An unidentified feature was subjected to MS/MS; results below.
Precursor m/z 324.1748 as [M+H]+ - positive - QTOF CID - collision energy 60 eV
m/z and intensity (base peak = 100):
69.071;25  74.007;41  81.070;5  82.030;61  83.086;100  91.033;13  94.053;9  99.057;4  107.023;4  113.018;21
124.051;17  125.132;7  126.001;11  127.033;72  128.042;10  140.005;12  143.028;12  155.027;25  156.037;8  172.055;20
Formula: C16H25N3O2S. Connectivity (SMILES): CSc1nc(=O)cc(CNC(=O)C2CC(C)CC(C)(C)C2)[nH]1.
